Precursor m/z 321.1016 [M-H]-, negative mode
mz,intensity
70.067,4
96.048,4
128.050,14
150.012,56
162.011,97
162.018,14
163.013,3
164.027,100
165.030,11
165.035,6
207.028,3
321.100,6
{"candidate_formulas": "C17H14F4N2 (-1.4 ppm), C16H19ClN2O3 (+1.4 ppm), C12H20F2N4S2 (-2.7 ppm), C12H23N2O4PS (-8.5 ppm), C13H23ClN2O3S (-9.0 ppm); 60 CHNOPSFCl formulas within 10 ppm", "formula": "C16H19ClN2O3", "fragments": "164.027 C9H7ClN-; 162.011 C9H5ClN-; 150.012 C8H5ClN-; 128.050 C9H6N-; 70.067 C4H8N-", "smiles": "O=C(Cc1c[nH]c2ccc(Cl)cc12)NC1(CO)CCOCC1", "instrument": "Bruker timsTOF Pro 2", "collision_energy": "60 eV", "ccs": "169.8"}
